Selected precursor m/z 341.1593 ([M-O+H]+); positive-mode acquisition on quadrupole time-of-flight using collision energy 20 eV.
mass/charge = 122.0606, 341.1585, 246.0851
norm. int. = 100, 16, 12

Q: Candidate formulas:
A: C18H20N4O4 (-4.3 ppm), C11H20ClF3N8 (+5.0 ppm), C13H20N6O6 (+7.0 ppm); 72 CHNOPSFCl formulas within 10 ppm
Q: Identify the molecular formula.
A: C18H20N4O4
Q: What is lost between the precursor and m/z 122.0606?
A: C11H13N3O2
Q: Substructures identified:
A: amide; pyridine; pyrrolidine
Q: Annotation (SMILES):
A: CC(C)c1cc(C(=O)N2CC3CC2C3c2ocnc2C(N)=O)cc(=O)[nH]1
